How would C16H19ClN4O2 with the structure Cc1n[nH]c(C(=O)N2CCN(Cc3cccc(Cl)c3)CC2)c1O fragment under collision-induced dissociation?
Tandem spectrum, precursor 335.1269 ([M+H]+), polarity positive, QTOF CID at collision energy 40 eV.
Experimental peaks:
85.076:8[C4H9N2+] 89.039:4[C7H5+] 124.051:3[C5H6N3O+] 125.015:100[C7H6Cl+] 125.035:45[C5H5N2O2+] 167.069:9 168.067:10 194.093:8[C9H12N3O2+] 211.100:17[C11H16ClN2+]
CCS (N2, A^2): 185.2
